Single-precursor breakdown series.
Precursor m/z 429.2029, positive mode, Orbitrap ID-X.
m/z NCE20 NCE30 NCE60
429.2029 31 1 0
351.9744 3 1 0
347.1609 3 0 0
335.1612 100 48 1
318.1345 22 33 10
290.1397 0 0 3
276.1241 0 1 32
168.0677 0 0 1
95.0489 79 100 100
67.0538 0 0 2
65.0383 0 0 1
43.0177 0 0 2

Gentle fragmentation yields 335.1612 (C18H19N6O+) as the main ion, while stronger fragmentation makes 95.0489 (C6H7O+) the main ion.
adduct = [M+H]+
formula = C24H24N6O2
smiles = Cc1ccc(CNC(=O)CCc2nnc3c4cc(-c5ccc(C)c(C)c5)nn4ccn23)o1
